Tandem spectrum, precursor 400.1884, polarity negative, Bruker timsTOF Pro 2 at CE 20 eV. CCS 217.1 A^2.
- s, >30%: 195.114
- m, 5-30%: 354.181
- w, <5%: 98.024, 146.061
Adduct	[M+HCOO]-
Neutral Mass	355.1896
Formula	C20H25N3O3
Smiles	Cc1cccc2oc(CCNC(=O)C3CC(=O)N(C4CCCC4)C3)nc12
Name	1-cyclopentyl-N-[2-(4-methyl-1,3-benzoxazol-2-yl)ethyl]-5-oxopyrrolidine-3-carboxamide
